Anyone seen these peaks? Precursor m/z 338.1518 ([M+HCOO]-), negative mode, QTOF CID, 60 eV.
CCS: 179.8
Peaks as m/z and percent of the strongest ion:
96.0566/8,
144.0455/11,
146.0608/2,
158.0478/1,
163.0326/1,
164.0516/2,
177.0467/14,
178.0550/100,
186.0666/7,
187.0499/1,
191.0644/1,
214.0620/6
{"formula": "C15H20FN3O2", "smiles": "CCC(C)NC(=O)CNc1cc2c(cc1F)NC(=O)CC2"}
